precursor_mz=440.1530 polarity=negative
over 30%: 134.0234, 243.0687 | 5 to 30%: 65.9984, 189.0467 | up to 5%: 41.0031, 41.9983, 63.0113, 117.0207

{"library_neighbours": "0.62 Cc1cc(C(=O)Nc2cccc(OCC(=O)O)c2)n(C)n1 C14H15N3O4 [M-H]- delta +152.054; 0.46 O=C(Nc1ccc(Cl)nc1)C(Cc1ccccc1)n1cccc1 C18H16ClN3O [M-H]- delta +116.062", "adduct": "[M-H]-", "formula": "C25H20FN5O2", "precursor_ion": "C25H19FN5O2-", "smiles": "O=C(NCCn1ncc2c(=O)n(Cc3ccc(F)cc3)cnc21)c1cccc2ccccc12", "instrument": "Orbitrap ID-X, MSn scans merged into one pseudo-MS2", "collision_energy": "stepped or merged NCE 20/30/40/60"}
